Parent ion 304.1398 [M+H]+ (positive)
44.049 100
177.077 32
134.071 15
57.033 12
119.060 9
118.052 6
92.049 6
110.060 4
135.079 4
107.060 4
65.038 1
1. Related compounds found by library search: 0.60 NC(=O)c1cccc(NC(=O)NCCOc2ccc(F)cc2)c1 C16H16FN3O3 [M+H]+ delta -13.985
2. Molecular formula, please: C14H17N5O3
3. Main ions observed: 177.077 C8H9N4O+; 134.071 C7H8N3+; 92.049 C6H6N+; 57.033 C3H5O+; 44.049 C2H6N+
4. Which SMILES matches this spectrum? CCC(=O)NC(C)C(=O)Nc1cccc(-c2n[nH]c(=O)[nH]2)c1
5. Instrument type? Orbitrap ID-X
6. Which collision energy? 60% (normalized)
